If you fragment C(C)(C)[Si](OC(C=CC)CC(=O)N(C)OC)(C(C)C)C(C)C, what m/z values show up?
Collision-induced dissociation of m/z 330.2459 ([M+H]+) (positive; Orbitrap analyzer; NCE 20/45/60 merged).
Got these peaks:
42.034 150
55.054 44
60.044 191
67.054 119
68.049 172
73.065 121
80.049 47
81.057 109
82.065 150
95.049 109
96.081 137
110.060 55
114.091 643
124.076 77
156.102 999
